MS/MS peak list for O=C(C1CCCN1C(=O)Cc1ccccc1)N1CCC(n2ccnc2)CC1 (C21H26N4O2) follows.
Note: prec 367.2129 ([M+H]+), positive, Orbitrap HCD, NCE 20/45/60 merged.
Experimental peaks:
[70.0652,100] = C4H8N+;[367.2130,35] = C21H27N4O2+;[188.1078,12] = C12H14NO+;[216.1025,8] = C13H14NO2+;[91.0544,7] = C7H7+;[69.0448,3] = C3H5N2+
